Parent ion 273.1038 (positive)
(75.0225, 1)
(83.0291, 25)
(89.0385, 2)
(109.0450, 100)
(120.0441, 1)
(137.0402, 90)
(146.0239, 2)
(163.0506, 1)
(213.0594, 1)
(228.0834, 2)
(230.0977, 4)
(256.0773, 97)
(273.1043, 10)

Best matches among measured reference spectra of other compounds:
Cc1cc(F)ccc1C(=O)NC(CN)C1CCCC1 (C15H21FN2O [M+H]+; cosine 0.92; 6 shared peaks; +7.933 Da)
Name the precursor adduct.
[M+H]+
Formulas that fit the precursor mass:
C16H17O2P (-0.3 ppm), C15H13FN2O2 (+1.5 ppm), C9H19Cl2FN4 (-2.0 ppm); 30 CHNOPSFCl formulas within 10 ppm
What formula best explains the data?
C15H13FN2O2
Which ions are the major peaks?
256.0773 C15H11FNO2+, 230.0977 C14H13FNO+, 137.0402 C8H6FO+, 109.0450 C7H6F+
Proposed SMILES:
NC(=O)c1cccc(NC(=O)c2cccc(F)c2C)c1
Instrument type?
Bruker timsTOF Pro 2
CE:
20/40/60 eV combined
Collision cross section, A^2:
169.5
